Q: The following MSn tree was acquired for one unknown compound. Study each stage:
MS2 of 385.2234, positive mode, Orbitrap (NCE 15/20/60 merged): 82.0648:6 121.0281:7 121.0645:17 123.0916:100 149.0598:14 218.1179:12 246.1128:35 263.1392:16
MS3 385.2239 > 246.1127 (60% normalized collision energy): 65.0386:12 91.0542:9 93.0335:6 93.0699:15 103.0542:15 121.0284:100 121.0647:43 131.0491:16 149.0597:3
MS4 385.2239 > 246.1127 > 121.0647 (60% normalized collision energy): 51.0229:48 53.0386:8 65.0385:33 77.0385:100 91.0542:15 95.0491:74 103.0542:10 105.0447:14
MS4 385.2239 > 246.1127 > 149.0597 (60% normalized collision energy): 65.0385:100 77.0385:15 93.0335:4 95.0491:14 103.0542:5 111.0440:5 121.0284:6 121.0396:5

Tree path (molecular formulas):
C21H29N4O3+ -(C7H13N3)-> C14H16NO3+ -(C6H7NO2)-> C8H9O+
C21H29N4O3+ -(C7H13N3)-> C14H16NO3+ -(C5H7NO)-> C9H9O2+
Adduct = [M+H]+
Formula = C21H28N4O3
Smiles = CCOc1ccccc1C(=O)N1CCCC1C(=O)NC(C)c1cn(C)nc1C
